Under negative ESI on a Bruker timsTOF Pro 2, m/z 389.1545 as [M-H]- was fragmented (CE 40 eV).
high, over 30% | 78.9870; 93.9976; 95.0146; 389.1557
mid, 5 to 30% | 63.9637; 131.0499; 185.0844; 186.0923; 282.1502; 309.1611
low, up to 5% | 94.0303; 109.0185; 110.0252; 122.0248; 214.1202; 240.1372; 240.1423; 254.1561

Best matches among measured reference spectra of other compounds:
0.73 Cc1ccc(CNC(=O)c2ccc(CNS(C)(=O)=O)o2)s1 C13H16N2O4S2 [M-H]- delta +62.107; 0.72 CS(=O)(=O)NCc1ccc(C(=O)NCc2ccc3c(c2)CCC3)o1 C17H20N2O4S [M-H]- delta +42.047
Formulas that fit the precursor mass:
C20H23F5O2 (-0.1 ppm), C13H26N8O2S2 (-0.6 ppm), C20H26N2O4S (+1.1 ppm), C12H26Cl2F2N8 (-2.0 ppm), C13H27FN2O10 (-8.2 ppm); 118 CHNOPSFCl formulas within 10 ppm
What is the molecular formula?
C20H26N2O4S
What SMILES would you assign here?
Cc1ccc(C2C(C)CCCN2C(=O)c2ccc(CNS(C)(=O)=O)o2)cc1
